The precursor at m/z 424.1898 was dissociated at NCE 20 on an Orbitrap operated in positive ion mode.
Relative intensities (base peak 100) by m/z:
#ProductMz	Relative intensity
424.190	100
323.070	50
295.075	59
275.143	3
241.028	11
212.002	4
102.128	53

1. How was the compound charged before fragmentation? [M+H]+
2. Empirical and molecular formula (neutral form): C20H29N3O5S
3. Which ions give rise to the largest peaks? 323.070 C14H15N2O5S+; 295.075 C13H15N2O4S+; 241.028 C9H9N2O4S+; 212.002 C8H6NO4S+; 102.128 C6H16N+
4. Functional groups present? amide; lactam; sulfonamide; benzene ring; piperidine
5. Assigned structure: CCCN(CCC)C(=O)C1CCN(S(=O)(=O)c2ccc3c(c2)NC(=O)CO3)CC1
